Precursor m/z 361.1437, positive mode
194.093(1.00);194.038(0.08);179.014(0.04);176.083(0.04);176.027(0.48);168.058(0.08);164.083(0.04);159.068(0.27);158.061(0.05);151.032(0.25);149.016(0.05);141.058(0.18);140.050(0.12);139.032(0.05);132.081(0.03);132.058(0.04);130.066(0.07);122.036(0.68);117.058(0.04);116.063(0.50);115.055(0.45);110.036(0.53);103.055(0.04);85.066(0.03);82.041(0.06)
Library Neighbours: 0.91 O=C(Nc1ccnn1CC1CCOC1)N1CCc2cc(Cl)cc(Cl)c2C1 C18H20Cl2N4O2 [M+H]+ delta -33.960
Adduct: [M+H]+
Neutral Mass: 360.1353
Candidate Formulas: C15H30ClFO2S2 (+1.2 ppm), C21H22F2OS (+1.3 ppm), C18H21ClN4O2 (+3.1 ppm), C9H20F3N8O2P (-9.6 ppm); 91 CHNOPSFCl formulas within 10 ppm
Formula: C18H21ClN4O2
Fragments: 194.093 C9H12N3O2+; 176.027 C10H7ClN+; 151.032 C9H8Cl+; 116.063 C9H8+; 115.055 C9H7+
Rdbe: 10
Smiles: O=C(Nc1ccnn1CC1CCOC1)N1CCc2c(Cl)cccc2C1
Instrument: Bruker timsTOF Pro 2
Collision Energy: 60 eV
Ccs: 187.3
